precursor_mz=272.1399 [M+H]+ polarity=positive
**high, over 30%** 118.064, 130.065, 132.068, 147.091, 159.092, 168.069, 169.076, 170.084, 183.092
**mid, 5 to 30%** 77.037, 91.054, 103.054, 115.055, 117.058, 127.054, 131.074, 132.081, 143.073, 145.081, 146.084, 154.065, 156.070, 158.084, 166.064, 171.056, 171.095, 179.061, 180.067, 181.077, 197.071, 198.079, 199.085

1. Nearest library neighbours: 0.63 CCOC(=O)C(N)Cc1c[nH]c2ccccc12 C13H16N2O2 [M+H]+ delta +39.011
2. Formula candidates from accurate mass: C7H19ClFN7O (+1.0 ppm), C10H20F3N3S (-1.4 ppm), C15H17N3O2 (+2.0 ppm), C12H18FN3O3 (-2.2 ppm), C9H19F2N3O4 (-6.4 ppm); 18 CHNOPSFCl formulas within 10 ppm
3. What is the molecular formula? C15H17N3O2
4. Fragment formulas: 169.076 C11H9N2+, 159.092 C10H11N2+, 130.065 C9H8N+
5. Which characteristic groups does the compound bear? amide; benzene ring; indole
6. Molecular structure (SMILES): CC(=O)N1CC(C(=O)Nc2ccc3[nH]c(C)cc3c2)C1
7. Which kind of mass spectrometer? Bruker timsTOF Pro 2
8. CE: 60 eV
9. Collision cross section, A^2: 162.1
